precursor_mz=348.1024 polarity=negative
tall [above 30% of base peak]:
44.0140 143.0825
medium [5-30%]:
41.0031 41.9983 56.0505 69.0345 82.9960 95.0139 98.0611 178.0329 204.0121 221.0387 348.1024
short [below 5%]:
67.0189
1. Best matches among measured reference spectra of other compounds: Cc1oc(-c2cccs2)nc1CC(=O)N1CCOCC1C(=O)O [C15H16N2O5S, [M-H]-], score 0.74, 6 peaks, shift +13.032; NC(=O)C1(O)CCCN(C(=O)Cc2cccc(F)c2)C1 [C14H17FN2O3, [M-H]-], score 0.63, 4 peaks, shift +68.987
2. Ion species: [M-H]-
3. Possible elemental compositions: C16H19N3O4S (+0.1 ppm), C12H23F3NO3PS (+2.4 ppm), C16H17ClFN5O (-2.5 ppm), C13H26ClF2NOS2 (-4.5 ppm); 45 CHNOPSFCl formulas within 5 ppm
4. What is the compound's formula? C16H19N3O4S
5. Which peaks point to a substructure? 41.9983 = cyanate
6. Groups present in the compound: amide; alcohol; piperidine; thiophene
7. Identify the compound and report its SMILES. Cc1oc(-c2cccs2)nc1CC(=O)N1CCC(O)(C(N)=O)CC1
8. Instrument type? Orbitrap ID-X, MSn scans merged into one pseudo-MS2
9. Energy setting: stepped or merged NCE 20/30/40/60
